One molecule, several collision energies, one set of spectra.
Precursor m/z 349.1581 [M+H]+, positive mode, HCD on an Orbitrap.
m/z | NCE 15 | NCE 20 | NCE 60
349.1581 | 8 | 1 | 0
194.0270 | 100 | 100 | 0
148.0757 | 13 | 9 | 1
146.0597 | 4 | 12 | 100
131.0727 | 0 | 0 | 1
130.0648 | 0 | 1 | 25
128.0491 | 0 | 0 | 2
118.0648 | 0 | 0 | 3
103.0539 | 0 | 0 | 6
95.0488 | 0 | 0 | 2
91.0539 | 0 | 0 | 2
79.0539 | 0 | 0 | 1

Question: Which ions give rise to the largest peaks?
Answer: 194.0270 C9H8NO2S+; 130.0648 C9H8N+
Question: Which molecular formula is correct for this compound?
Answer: C18H24N2O3S
Question: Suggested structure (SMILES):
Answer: O=C(CCCC1CCCC1)NS(=O)(=O)c1cn(C)c2ccccc12
